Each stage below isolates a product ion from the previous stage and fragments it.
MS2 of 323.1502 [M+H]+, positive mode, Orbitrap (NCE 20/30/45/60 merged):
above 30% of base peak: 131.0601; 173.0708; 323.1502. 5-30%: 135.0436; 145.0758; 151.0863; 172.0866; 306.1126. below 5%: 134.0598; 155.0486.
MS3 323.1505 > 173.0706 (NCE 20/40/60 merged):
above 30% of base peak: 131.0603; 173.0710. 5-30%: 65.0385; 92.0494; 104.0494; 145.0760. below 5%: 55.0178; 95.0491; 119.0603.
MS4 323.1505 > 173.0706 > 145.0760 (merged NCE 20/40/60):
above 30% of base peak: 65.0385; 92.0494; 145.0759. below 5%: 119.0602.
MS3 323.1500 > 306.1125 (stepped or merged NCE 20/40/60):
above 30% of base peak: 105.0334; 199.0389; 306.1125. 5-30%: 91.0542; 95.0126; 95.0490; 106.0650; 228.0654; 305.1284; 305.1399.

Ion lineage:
C18H19N4O2+ -(C8H10N2O)-> C10H9N2O+ -(CO)-> C9H9N2+
C18H19N4O2+ -(CH5)-> C17H14N4O2+
Give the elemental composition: C18H18N4O2
Tentative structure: COc1ccc(C=NNC(=O)CCc2nc3ccccc3[nH]2)cc1
